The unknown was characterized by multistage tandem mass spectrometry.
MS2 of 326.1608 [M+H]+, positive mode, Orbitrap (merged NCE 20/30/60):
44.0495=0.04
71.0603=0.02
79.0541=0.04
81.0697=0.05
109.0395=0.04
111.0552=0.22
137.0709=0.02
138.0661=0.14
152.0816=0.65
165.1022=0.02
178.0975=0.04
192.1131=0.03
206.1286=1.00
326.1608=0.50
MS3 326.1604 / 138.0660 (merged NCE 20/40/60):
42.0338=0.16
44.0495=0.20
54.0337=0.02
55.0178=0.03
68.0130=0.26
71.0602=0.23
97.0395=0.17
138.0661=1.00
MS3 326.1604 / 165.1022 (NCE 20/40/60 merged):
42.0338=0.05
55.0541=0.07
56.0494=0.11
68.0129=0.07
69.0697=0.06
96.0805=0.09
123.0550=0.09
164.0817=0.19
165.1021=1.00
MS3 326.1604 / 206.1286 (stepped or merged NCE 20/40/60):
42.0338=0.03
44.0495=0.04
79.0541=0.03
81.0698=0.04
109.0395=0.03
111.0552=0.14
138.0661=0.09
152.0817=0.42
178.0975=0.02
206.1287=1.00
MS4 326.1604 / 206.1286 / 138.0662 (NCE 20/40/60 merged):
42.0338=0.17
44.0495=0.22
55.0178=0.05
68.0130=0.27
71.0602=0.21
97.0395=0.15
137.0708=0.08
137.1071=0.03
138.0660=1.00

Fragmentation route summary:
C17H20N5O2+, minus C11H12N2O gives C6H8N3O+
C17H20N5O2+, minus C8H7N3O gives C9H13N2O+
C17H20N5O2+, minus C6H4N2O gives C11H16N3O+, minus C5H8 gives C6H8N3O+
{"formula": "C17H19N5O2", "name": "2-{[1-(6-methoxypyrimidin-4-yl)piperidin-3-yl]methoxy}pyridine-4-carbonitrile", "smiles": "COc1cc(N2CCCC(COc3cc(C#N)ccn3)C2)ncn1"}
